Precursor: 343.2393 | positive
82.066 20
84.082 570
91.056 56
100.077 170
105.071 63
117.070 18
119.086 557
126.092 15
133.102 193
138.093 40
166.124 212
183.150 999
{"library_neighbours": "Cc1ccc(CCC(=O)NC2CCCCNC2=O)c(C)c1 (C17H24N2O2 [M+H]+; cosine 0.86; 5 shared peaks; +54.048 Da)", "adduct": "[M+H]+", "formula": "C21H30N2O2", "precursor_ion": "C21H31N2O2+", "fragments": "183.150 C10H19N2O+; 119.086 C9H11+; 84.082 C5H10N+", "diagnostic_ions": "91.056 = benzyl/tropylium, 84.082 = tetrahydropyridinium (piperidine type)", "smiles": "CCc1ccc(CCC(=O)N2CCC(N3CCCCC3=O)CC2)cc1", "instrument": "Bruker timsTOF Pro 2", "collision_energy": "40 eV", "ccs": "187.6"}
